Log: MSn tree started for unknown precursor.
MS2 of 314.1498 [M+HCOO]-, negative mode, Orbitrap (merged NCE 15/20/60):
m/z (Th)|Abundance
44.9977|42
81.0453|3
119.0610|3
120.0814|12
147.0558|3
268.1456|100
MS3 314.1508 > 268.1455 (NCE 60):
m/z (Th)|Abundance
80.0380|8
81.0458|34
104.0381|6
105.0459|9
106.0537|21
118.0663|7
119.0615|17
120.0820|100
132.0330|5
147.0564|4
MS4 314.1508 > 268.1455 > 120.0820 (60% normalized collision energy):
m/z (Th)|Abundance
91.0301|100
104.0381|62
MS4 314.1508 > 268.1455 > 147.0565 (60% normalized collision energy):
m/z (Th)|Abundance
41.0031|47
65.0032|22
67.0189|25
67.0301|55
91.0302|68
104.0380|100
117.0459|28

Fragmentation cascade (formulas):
C17H20N3O3- -(CH2O2)-> C16H18N3O- -(C8H8N2O)-> C8H10N-
C17H20N3O3- -(CH2O2)-> C16H18N3O- -(C8H11N)-> C8H7N2O-
Q: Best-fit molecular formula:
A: C16H19N3O
Q: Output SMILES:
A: Cc1ccc(NC(=O)C2CC2c2cncn2C)cc1C
